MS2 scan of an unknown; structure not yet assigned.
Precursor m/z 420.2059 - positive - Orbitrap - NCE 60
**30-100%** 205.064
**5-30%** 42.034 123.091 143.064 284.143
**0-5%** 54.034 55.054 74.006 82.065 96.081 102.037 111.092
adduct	[M+H]+
formula	C20H29N5O3S
groups	sulfonamide, piperidine, imidazole
smiles	CC(C)c1nc(S(=O)(=O)N2CCC(COc3cc4c(nn3)CCC4)CC2)cn1C
